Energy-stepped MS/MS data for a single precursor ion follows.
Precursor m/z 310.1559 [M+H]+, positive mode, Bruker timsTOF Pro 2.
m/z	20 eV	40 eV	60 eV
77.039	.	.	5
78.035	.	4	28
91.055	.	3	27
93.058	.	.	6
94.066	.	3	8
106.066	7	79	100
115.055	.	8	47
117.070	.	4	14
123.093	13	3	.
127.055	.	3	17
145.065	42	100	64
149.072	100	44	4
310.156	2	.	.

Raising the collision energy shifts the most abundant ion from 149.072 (C8H9N2O+) to 106.066 (C7H8N+).
FORMULA	C18H19N3O2
SMILES	Cc1c(CNC(=O)NCCc2ccccn2)oc2ccccc12
